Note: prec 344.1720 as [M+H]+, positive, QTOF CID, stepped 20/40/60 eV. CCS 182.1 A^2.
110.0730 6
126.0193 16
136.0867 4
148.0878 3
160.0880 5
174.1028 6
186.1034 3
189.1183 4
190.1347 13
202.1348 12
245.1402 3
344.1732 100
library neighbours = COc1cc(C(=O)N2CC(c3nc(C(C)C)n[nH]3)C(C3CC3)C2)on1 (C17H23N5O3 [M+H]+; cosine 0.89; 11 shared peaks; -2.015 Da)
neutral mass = 343.1644
candidate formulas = C17H21N5O3 (+0.8 ppm), C17H29NO2S2 (+2.2 ppm), C12H22ClN9O (+3.3 ppm), C12H30ClN5S2 (+4.7 ppm); 42 CHNOPSFCl formulas within 10 ppm
formula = C17H21N5O3
fragments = 202.1348 C12H16N3+; 190.1347 C11H16N3+; 126.0193 C5H4NO3+
smiles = COc1cc(C(=O)N2CC(c3nc(C4CC4)n[nH]3)C(C3CC3)C2)on1
